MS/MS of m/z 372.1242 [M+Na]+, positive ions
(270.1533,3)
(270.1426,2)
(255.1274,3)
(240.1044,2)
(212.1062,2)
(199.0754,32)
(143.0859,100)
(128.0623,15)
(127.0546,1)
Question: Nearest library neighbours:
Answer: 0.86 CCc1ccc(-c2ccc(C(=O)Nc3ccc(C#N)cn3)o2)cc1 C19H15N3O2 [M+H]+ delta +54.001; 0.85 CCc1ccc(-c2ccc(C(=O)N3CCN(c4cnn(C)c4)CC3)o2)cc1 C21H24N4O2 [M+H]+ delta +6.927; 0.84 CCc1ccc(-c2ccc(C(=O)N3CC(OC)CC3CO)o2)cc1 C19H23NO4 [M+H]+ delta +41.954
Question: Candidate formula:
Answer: C18H23NO4S
Question: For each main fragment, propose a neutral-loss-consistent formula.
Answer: 199.0754 C13H11O2+, 143.0859 C11H11+, 128.0623 C10H8+
Question: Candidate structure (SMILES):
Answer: CCc1ccc(-c2ccc(C(=O)N(C)C(C)CS(C)(=O)=O)o2)cc1
Question: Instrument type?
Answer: Bruker timsTOF Pro 2
Question: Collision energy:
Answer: 60 eV
Question: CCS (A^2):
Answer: 195.8
